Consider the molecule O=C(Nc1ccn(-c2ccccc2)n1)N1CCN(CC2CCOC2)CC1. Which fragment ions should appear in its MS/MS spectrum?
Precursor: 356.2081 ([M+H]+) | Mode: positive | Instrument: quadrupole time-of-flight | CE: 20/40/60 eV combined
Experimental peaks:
mz                   RelativeIntensity
77.0394              3
99.0924              6
116.0501             4
118.0652             4
119.0617             3
131.0611             3
143.0609             8
158.0710             3
171.1499             53
186.0669             100
